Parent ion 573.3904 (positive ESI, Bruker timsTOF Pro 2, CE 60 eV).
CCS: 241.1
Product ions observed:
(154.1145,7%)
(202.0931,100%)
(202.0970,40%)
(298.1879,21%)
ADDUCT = [2M+Na]+
FORMULA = C16H25N3O
GROUPS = amide, pyrazole
SMILES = Cn1cc(C(C)(C)C(=O)N2CC(C)(C)C2C2CC2)cn1
